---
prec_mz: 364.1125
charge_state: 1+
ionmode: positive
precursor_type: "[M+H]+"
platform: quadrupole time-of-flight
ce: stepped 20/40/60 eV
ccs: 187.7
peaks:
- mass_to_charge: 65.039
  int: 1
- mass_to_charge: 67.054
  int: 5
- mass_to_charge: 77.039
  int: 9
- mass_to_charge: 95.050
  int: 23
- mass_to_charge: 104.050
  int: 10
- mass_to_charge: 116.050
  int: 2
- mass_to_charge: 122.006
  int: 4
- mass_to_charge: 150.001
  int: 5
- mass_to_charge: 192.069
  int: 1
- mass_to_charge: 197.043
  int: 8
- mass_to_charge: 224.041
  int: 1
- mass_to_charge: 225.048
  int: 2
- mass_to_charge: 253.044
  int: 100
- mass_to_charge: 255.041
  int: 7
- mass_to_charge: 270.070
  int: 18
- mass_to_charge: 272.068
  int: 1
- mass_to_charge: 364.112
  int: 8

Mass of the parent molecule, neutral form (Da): 363.1041. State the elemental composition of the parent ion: C20H18N3O2S+. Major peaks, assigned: 270.070 C14H12N3OS+; 253.044 C14H9N2OS+; 104.050 C7H6N+; 95.050 C6H7O+; 77.039 C6H5+. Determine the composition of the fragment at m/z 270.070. C14H12N3OS+. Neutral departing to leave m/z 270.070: C6H6O. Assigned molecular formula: C20H17N3O2S. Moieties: amide; benzene ring; furan; thiophene; pyrazole. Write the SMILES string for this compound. O=C(NCCc1ccco1)c1cn(-c2ccccc2)nc1-c1cccs1. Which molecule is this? N-[2-(furan-2-yl)ethyl]-1-phenyl-3-(thiophen-2-yl)-1H-pyrazole-4-carboxamide.
